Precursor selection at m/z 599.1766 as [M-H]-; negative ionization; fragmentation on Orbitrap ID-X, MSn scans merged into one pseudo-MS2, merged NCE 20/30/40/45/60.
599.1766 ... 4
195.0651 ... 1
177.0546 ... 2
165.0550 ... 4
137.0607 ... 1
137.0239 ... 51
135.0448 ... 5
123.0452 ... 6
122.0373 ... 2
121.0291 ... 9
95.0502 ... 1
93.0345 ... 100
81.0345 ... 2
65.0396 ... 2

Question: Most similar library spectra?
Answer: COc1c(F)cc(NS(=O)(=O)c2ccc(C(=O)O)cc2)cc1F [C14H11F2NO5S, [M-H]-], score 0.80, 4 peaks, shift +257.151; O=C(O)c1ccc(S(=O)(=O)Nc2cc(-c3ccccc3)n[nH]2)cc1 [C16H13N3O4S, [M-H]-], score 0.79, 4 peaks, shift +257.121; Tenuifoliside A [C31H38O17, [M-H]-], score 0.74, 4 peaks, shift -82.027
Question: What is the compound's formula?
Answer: C30H32O13
Question: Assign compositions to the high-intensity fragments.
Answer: 137.0239 C7H5O3-; 121.0291 C7H5O2-; 93.0345 C6H5O-
Question: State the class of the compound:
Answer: Lipids and lipid-like molecules > Prenol lipids
Question: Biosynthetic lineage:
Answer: Terpenoids; Monoterpenoids; Pinane monoterpenoids
Question: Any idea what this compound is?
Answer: Benzoyloxypaeoniflorin
Question: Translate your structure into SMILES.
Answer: CC12CC3(O)OC(O1)C1(COC(=O)c4ccc(O)cc4)C3CC21OC1OC(COC(=O)c2ccccc2)C(O)C(O)C1O
